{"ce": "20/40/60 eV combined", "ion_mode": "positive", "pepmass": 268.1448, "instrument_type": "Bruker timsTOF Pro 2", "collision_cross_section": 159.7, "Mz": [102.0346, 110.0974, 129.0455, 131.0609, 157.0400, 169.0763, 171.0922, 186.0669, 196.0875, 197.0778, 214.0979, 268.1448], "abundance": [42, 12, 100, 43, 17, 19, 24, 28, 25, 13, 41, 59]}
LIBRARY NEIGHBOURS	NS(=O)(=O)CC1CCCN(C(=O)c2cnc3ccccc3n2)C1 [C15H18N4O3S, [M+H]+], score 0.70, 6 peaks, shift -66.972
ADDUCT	[M+H]+
FORMULA	C16H17N3O
SMILES	O=C(c1cnc2ccccc2n1)N(CC1CC1)C1CC1
